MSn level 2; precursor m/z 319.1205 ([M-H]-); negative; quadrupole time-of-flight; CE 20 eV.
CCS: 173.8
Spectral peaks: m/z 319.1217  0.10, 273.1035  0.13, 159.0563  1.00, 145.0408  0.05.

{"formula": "C18H16N4O2", "groups": "amide; alcohol; benzene ring", "smiles": "O=C(NC1c2ccccc2CC1O)c1ccccc1-n1ccnn1"}
